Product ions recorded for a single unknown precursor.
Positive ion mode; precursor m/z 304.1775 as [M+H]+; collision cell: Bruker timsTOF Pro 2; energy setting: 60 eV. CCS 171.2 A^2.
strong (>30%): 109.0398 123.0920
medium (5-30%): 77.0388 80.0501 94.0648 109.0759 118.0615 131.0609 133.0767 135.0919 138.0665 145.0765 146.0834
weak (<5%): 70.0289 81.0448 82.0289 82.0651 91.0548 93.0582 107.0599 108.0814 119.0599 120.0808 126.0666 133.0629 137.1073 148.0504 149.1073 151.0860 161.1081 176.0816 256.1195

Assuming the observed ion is [M+H]+, M is 304.1775 - 1.0073 = 303.1702 Da.
How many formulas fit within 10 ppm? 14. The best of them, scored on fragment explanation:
C12H22FN5O3 -1.5 ppm, 81%
C15H21N5O2 +2.3 ppm, 99%
C13H26N3O3P -3.1 ppm, 82%
C10H19F2N9 -9.6 ppm, 89%
With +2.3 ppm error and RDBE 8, C15H21N5O2 fits the fragments better than the alternatives.
Taking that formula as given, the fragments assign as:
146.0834 C9H10N2+, loss of C6H12N3O2
145.0765 C9H9N2+, loss of C6H13N3O2
138.0665 C6H8N3O+, loss of C9H14N2O
135.0919 C8H11N2+, loss of C7H11N3O2
133.0767 C8H9N2+, loss of C7H13N3O2
123.0920 C7H11N2+, loss of C8H11N3O2
109.0398 C5H5N2O+, loss of C10H17N3O
For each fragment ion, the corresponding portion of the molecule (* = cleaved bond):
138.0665 *C(*)Nc1nccc(OC)n1
123.0920 *C(*)c1c(C)nn(C)c1C
109.0398 *c1nccc(OC)n1
Correct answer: COc1ccnc(NC2CCOC2c2c(C)nn(C)c2C)n1 with formula C15H21N5O2
